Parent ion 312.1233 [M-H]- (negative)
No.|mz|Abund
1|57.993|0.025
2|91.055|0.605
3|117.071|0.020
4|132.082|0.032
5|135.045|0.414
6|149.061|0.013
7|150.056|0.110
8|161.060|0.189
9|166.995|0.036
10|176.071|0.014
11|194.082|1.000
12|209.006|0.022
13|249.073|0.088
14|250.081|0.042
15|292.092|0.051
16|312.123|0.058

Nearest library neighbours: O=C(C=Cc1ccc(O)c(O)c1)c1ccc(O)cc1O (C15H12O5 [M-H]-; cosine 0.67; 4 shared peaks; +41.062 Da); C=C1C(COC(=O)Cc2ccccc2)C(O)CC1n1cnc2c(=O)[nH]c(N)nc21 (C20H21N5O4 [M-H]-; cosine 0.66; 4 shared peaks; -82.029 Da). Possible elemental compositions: C13H20ClN5O2 (+0.1 ppm), C13H19F4NO3 (+1.5 ppm), C18H19NO4 (-2.7 ppm); 19 CHNOPSFCl formulas within 5 ppm. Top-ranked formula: C18H19NO4. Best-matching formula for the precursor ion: C18H18NO4-. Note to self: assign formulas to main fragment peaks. 194.082 C10H12NO3-, 161.060 C10H9O2-, 150.056 C8H8NO2-, 135.045 C8H7O2-, 132.082 C9H10N-, 91.055 C7H7-. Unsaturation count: 10. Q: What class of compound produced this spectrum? Phenylpropanoids and polyketides / Phenylpropanoic acids. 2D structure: O=C(O)C(Cc1ccccc1)CN(O)C(=O)Cc1ccccc1. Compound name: CPA inhibitor. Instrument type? Orbitrap ID-X. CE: NCE 20.
